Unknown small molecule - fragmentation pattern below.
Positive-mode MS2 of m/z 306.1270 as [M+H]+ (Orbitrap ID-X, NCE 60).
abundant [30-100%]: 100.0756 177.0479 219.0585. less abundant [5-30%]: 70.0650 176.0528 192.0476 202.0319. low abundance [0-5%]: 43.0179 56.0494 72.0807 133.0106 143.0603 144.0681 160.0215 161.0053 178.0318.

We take [M+H]+, so the intact neutral weighs 306.1270 - 1.0073 = 305.1197 Da.
Formula: C15H19N3O2S, -0.2 ppm, RDBE 8 (one of 22 candidates at 5 ppm).
Given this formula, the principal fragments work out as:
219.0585 C11H11N2OS+, loss of morpholine (C4H9NO)
202.0319 C11H8NOS+, loss of C4H12N2O
177.0479 C9H9N2S+, loss of C6H11NO2
100.0756 C5H10NO+, loss of C10H10N2OS; methylene-morpholinium
70.0650 C4H8N+, loss of C11H12N2O2S
Result: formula C15H19N3O2S, SMILES O=c1[nH]c(CN2CCOCC2)nc2sc3c(c12)CCCC3
